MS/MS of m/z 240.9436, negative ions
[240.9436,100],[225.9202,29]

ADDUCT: [M-H]-
FORMULA: C8H7BrN2S
PRECURSOR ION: C8H6BrN2S-
NEUTRAL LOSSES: CH3 (a methyl radical) to 225.9202
SMILES: CSc1nc2ccc(Br)cc2[nH]1
INSTRUMENT: Orbitrap ID-X
COLLISION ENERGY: NCE 20
